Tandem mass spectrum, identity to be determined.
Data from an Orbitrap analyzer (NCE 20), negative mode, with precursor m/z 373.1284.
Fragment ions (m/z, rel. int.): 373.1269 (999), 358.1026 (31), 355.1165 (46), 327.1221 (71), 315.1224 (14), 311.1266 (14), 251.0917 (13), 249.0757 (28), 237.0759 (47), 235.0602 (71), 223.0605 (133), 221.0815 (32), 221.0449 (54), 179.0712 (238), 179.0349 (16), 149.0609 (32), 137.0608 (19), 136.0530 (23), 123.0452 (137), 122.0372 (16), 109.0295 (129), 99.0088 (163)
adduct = [M-H]-
formula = C20H22O7
smiles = COc1cc(CC2COC(=O)C2(O)Cc2ccc(O)c(OC)c2)ccc1O
